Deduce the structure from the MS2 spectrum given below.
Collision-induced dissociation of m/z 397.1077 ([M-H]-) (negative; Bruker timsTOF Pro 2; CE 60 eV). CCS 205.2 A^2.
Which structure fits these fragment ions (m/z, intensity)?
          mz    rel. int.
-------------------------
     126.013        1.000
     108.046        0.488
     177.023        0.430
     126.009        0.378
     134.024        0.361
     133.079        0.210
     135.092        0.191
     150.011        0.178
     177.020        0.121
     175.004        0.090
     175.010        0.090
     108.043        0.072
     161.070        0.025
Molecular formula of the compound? C20H19ClN4O3
SMILES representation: C(C)NC(=O)COc1cccc(NC(=O)c2cnn(-c3cccc(Cl)c3)c2)c1
What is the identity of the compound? 1-(3-chlorophenyl)-N-{3-[(ethylcarbamoyl)methoxy]phenyl}-1H-pyrazole-4-carboxamide
